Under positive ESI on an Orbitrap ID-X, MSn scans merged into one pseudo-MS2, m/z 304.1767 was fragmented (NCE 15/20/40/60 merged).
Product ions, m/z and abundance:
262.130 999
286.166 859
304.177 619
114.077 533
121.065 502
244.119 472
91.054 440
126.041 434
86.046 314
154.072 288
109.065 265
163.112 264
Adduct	[M+H]+
Formula	C15H21N5O2
Fragments	286.166 C15H20N5O+, 262.130 C12H16N5O2+, 244.119 C12H14N5O+, 121.065 C8H9O+, 114.077 C3H8N5+
Smiles	CCn1nnc(NC(=O)COc2cc(C)ccc2C(C)C)n1
